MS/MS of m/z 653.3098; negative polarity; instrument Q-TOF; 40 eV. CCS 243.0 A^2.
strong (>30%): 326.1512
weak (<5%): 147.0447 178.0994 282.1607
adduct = [2M-H]-
formula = C18H21N3O3
precursor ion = C36H41N6O6-
fragments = 326.1512 C18H20N3O3-; 282.1607 C17H20N3O-
rdbe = 10
smiles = CC1CCn2ncc(C(=O)NC(Cc3ccccc3)C(=O)O)c2C1
